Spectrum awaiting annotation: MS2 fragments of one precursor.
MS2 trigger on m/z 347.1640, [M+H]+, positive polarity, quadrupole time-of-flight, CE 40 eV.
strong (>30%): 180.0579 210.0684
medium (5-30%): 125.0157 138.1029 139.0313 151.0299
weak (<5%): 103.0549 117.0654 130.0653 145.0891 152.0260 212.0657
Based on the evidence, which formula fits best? C18H23ClN4O. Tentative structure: Clc1ccc(C2CN(Cc3nnc4n3CCCCC4)CCO2)cc1. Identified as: (2R)-2-(4-chlorophenyl)-4-({5H,6H,7H,8H,9H-[1,2,4]triazolo[4,3-a]azepin-3-yl}methyl)morpholine.
